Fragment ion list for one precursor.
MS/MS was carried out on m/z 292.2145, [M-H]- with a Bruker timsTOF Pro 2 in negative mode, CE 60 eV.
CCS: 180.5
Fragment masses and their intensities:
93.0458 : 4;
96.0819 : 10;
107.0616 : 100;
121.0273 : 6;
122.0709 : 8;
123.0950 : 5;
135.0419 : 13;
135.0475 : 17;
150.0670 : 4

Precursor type [M-H]-; M(neutral) = 292.2145 + 1.0073 = 293.2218 Da.
Got 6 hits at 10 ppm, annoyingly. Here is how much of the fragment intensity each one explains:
C15H27N5O +0.7 ppm, 79%
C12H28FN5O2 -3.2 ppm, 9%
C13H32N3O2P -4.9 ppm, 9%
Fragment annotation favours C15H27N5O, with a +0.7 ppm error and RDBE of 5.
Formulas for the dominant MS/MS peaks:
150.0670 C7H8N3O-, loss of C8H18N2
135.0419 C6H5N3O-, loss of C9H21N2
122.0709 C6H8N3-, loss of C9H18N2O
121.0273 C5H3N3O-, loss of C10H23N2
107.0616 C6H7N2-, loss of C9H19N3O
96.0819 C6H10N-, loss of C9H16N4O
93.0458 C5H5N2-, loss of C10H21N3O
It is N-(3-ethyl-1-methyl-1H-pyrazol-5-yl)-3,3,5,5-tetramethylpiperazine-1-carboxamide, C15H27N5O; SMILES string CCc1cc(NC(=O)N2CC(C)(C)NC(C)(C)C2)n(C)n1.
